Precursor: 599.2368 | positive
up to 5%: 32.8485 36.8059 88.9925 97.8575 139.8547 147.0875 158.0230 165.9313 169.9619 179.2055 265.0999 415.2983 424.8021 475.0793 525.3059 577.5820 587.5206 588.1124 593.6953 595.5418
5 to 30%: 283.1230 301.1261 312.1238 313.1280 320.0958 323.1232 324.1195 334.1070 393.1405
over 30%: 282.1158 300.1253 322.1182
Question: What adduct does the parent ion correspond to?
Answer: [2M+H]+
Question: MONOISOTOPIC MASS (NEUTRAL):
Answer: 299.1158
Question: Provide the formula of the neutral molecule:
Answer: C17H17NO4
Question: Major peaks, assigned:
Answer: 300.1253 C17H18NO4+
Question: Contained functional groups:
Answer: carboxylic acid, amide, phenol, benzene ring
Question: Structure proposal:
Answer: Cc1cc(C)c(C(=O)O)cc1NC(=O)Cc1ccc(O)cc1
Question: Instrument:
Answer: Bruker timsTOF Pro 2
Question: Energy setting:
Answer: stepped 20/40/60 eV
Question: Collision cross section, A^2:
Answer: 237.6
